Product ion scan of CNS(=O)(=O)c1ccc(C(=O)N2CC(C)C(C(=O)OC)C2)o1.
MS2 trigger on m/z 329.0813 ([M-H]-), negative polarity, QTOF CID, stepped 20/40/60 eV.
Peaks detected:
[
63.9619[44] O2S-
110.0612[341] C6H8NO-
122.0244[44] C6H4NO2-
174.0273[82]
176.0708[25] C10H10NO2-
176.0760[20]
250.0951[528]
297.0560[38] C12H13N2O5S-
329.0808[1000] C13H17N2O6S-
]
Collision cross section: 178.2
